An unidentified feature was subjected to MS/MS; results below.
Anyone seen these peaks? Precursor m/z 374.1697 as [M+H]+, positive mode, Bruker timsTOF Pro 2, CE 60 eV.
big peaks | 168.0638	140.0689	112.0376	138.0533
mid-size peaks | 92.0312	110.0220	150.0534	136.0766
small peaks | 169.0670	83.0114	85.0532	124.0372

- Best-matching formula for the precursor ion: C17H23F3N3O3+
- Formula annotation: C17H22F3N3O3
- Determine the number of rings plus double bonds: 7
- Functional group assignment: amide; phenol; tertiary amine; aniline nitrogen; benzene ring; piperazine; morpholine
- Resolved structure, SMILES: C(F)(F)(F)CN1CCOCC1C(=O)N1CCN(c2ccc(O)cc2)CC1
